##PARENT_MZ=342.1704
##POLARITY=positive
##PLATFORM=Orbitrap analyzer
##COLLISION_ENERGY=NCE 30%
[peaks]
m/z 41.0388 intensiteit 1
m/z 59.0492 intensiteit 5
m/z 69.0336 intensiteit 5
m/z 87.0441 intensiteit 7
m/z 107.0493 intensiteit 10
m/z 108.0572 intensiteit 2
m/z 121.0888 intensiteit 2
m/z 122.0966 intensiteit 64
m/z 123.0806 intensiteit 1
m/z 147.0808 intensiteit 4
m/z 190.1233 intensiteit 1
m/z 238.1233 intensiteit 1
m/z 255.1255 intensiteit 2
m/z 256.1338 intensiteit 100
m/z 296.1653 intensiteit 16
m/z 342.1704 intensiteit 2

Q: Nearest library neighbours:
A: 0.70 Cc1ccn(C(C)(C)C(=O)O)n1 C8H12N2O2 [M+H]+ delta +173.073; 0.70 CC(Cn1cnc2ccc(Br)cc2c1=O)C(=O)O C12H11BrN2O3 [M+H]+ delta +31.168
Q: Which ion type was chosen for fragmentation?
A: [M+H]+
Q: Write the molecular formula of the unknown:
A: C20H23NO4
Q: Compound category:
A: Benzenoids > Benzene and substituted derivatives > Phenoxyacetic acid derivatives
Q: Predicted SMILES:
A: Cc1cc(C)cc(NC(=O)Cc2ccc(OC(C)(C)C(=O)O)cc2)c1
Q: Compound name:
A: Efaproxiral
